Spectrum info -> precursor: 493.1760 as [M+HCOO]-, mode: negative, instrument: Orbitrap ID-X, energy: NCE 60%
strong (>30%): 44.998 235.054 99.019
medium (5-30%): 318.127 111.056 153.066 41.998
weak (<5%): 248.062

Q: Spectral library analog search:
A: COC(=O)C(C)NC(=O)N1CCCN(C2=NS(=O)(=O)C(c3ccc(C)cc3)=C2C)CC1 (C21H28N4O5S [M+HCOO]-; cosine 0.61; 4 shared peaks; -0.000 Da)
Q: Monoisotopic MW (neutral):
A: 448.1780
Q: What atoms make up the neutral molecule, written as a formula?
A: C21H28N4O5S
Q: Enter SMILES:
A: CCOC(=O)CNC(=O)NC1CCN(C2=NS(=O)(=O)C(c3ccc(C)cc3)=C2C)CC1
Q: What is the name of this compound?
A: ETHYL N-({1-[4-METHYL-5-(4-METHYLPHENYL)-1,1-DIOXIDO-3-ISOTHIAZOLYL]-4-PIPERIDINYL}CARBAMOYL)GLYCINATE
